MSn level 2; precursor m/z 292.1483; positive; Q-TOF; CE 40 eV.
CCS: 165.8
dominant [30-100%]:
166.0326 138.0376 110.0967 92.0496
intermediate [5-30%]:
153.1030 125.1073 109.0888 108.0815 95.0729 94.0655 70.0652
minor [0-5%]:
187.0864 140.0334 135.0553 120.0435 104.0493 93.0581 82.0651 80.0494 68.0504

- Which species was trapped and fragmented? [M+H]+
- Provide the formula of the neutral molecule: C15H21N3OS
- Functional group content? amide; tertiary amine; thioether; pyridine; pyrrolidine
- Substance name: N-(1-cyclopropylpyrrolidin-3-yl)-3-[(methylsulfanyl)methyl]pyridine-2-carboxamide
- Candidate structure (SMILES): CSCc1cccnc1C(=O)NC1CCN(C2CC2)C1
